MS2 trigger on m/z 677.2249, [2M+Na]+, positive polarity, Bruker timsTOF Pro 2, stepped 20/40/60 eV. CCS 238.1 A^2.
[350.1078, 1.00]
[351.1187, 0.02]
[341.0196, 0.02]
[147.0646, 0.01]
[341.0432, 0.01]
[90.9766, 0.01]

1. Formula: C18H15F2N3O
